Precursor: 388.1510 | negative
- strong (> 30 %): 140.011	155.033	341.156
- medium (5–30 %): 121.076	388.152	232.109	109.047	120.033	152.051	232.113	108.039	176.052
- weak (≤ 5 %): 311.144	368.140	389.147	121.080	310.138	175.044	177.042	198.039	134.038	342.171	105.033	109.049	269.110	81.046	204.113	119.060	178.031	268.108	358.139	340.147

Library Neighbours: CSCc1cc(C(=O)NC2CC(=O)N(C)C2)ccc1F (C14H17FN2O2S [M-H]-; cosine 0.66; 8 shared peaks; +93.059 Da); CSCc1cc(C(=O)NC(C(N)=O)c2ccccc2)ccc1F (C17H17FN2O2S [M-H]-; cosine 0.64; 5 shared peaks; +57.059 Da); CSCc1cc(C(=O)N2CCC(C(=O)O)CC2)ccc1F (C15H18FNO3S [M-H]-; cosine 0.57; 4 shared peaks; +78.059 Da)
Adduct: [M-H]-
Formula: C20H24FN3O2S
Fragments: 341.156 C19H23N3OS-, 232.109 C12H14N3O2-, 155.033 C8H8FS-, 140.011 C7H5FS-, 121.076 C7H9N2-
Smiles: CSCc1cc(C(=O)NC2CCOC2c2cnn(CC3CC3)c2)ccc1F
Instrument: Bruker timsTOF Pro 2
Collision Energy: 40 eV
Ccs: 201.2
